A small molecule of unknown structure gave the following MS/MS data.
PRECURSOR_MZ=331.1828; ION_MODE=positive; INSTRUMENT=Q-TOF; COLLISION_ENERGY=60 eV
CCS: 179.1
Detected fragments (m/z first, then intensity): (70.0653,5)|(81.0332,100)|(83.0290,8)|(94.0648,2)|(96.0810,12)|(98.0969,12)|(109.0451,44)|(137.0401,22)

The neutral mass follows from [M+H]+ as 331.1828 - 1.0073 = 330.1755 Da.
Only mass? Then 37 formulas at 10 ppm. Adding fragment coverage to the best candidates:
C16H24F2N2O3 +0.1 ppm, 100%
C19H23FN2O2 +3.5 ppm, 100%
C14H24ClFN6 +6.1 ppm, 100%
C16H27FN2O2S -6.7 ppm, 100%
C12H20F2N8O +8.2 ppm, 100%
C19H23FN2O2 and C16H24F2N2O3 tie on the fragments. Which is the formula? C19H23FN2O2 (+3.5 ppm, RDBE 9).
Which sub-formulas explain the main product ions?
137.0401 C8H6FO+, loss of C11H18N2O
109.0451 C7H6F+, loss of C12H18N2O2; fluorobenzyl
98.0969 C6H12N+, loss of C13H12FNO2
96.0810 C6H10N+, loss of C13H14FNO2
81.0332 C5H5O+, loss of C14H19FN2O
70.0653 C4H8N+, loss of C15H16FNO2
Substructures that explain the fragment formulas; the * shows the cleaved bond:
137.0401 *C(=O)c1ccc(F)c(C)c1
109.0451 *c1ccc(F)c(C)c1
98.0969 *C1CCN(C)CC1
96.0810 *C1CCN(C)CC1
Result: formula C19H23FN2O2, SMILES Cc1cc(C(=O)N(Cc2ccco2)C2CCN(C)CC2)ccc1F
